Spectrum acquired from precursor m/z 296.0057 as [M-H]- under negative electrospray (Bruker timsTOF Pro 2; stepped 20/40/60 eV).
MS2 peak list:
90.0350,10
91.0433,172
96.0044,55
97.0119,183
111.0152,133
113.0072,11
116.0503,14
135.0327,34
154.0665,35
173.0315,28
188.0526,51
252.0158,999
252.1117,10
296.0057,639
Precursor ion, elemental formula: C12H10NO4S2-
Peak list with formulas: 252.0158 C11H10NO2S2-, 135.0327 C7H5NO2-, 111.0152 C5H5NS-, 97.0119 C5H5S-, 96.0044 C5H4S-, 91.0433 C6H5N-
Composition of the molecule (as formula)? C12H11NO4S2
Give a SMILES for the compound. Cc1ccc(S(=O)(=O)Nc2ccccc2C(=O)O)s1
Record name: 2-(5-methylthiophene-2-sulfonamido)benzoic acid
